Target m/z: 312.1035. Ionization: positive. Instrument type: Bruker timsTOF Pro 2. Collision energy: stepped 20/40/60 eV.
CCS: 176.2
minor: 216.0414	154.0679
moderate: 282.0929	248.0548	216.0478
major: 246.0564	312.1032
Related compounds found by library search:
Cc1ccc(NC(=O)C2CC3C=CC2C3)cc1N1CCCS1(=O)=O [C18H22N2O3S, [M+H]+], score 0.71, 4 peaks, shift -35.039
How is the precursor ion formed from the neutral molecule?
[M+Na]+
Exact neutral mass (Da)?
289.1136
Determine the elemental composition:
C16H19NO2S
How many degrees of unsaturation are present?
8
Q: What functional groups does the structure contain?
amide, thiophene
What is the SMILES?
O=C(NCC1OCCc2sccc21)C1CC2C=CC1C2
